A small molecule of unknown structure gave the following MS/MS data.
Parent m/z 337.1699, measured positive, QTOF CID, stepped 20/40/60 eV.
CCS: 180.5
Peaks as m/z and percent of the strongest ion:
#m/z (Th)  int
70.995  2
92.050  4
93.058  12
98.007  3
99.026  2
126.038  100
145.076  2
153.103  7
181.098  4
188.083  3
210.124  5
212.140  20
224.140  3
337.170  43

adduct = [M+H]+
neutral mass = 336.1620
precursor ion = C16H25N4O2S+
fragments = 212.140 C10H18N3O2+, 210.124 C10H16N3O2+, 153.103 C8H13N2O+, 126.038 C6H8NS+, 93.058 C6H7N+
formula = C16H24N4O2S
rdbe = 7
groups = imide; tertiary amine; urea; thiazole
smiles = CCc1ncc(CN(C)CCN2C(=O)NC3(CCCC3)C2=O)s1
